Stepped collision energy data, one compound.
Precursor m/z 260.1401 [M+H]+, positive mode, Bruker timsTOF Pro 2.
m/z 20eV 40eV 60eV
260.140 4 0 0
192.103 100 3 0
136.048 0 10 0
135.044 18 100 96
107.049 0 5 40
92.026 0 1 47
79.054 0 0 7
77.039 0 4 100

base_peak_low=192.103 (C11H14NO2+); base_peak_high=77.039 (C6H5+)
{"fragments": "192.103 C11H14NO2+; 135.044 C8H7O2+; 107.049 C7H7O+; 77.039 C6H5+", "formula": "C14H17N3O2", "smiles": "COc1ccc(C(=O)NCCCn2ccnc2)cc1"}
